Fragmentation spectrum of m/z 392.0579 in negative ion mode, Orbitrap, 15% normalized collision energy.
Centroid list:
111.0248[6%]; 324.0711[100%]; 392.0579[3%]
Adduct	[M+HCOO]-
Candidate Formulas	C12H11F6NO4 (+1.4 ppm), C12H20ClF2NO2S2 (+1.4 ppm), C15H14ClN5OS (-3.1 ppm), C21H11F2NS (+4.8 ppm); 51 CHNOPSFCl formulas within 5 ppm
Formula	C15H14ClN5OS
Groups	amide; pyridine; piperazine; thiophene; aryl chloride
Smiles	O=C(c1ccsc1)N1CCN(c2nnc3ccc(Cl)cn23)CC1
Name	1-{6-CHLORO-[1,2,4]TRIAZOLO[4,3-A]PYRIDIN-3-YL}-4-(THIOPHENE-3-CARBONYL)PIPERAZINE
